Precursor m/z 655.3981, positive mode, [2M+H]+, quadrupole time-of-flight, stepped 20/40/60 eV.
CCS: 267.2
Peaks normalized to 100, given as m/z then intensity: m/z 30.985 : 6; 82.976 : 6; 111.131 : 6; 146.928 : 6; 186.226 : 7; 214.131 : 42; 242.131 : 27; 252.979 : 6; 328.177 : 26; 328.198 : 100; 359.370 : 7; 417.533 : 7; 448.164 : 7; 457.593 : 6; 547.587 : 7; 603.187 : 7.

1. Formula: C19H25N3O2
2. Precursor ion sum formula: C38H51N6O4+
3. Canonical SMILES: CC(C)c1cc(NC(=O)C(OC2CCCC2)c2ccccc2)[nH]n1
